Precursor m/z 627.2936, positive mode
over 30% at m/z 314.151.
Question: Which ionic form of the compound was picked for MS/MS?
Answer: [2M+H]+
Question: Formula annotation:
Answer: C17H19N3O3
Question: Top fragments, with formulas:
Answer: 314.151 C17H20N3O3+
Question: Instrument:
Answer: Bruker timsTOF Pro 2
Question: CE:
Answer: 40 eV
Question: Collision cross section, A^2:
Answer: 253.0
